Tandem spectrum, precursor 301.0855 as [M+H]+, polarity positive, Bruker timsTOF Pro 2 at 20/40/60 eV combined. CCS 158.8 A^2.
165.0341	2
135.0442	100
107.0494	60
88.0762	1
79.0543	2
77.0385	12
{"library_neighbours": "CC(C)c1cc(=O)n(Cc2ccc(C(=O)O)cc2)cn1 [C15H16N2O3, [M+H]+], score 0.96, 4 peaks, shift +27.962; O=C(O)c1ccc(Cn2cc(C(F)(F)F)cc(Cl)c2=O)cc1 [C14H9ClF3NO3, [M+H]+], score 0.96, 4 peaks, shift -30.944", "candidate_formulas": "C12H16N2O5S (+0.8 ppm), C14H18Cl2N2O (-4.6 ppm), C8H10ClFN10 (+6.6 ppm), C9H18Cl2N4O3 (+8.8 ppm); 58 CHNOPSFCl formulas within 10 ppm", "formula": "C12H16N2O5S", "fragments": "135.0442 C8H7O2+; 107.0494 C7H7O+; 77.0385 C6H5+", "smiles": "c1cc(CNS(=O)(=O)N2CCOCC2)ccc1C(=O)O", "name": "4-{[(morpholine-4-sulfonyl)amino]methyl}benzoic acid"}
